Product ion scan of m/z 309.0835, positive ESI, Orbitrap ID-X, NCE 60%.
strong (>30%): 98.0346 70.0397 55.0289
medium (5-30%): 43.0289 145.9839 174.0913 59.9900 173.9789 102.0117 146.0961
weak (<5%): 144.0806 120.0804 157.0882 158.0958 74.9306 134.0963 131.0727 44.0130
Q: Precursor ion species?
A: [M+H]+
Q: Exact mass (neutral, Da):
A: 308.0766
Q: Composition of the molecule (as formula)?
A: C13H16N4OS2
Q: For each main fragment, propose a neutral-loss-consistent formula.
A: 174.0913 C11H12NO+, 173.9789 C4H4N3OS2+, 145.9839 C3H4N3S2+, 102.0117 C2H4N3S+, 59.9900 CH2NS+
Q: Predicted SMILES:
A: CCc1cccc(C)c1NC(=O)CSc1nnc(N)s1
Q: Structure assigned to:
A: 2-[(5-amino-1,3,4-thiadiazol-2-yl)sulfanyl]-N-(2-ethyl-6-methylphenyl)acetamide
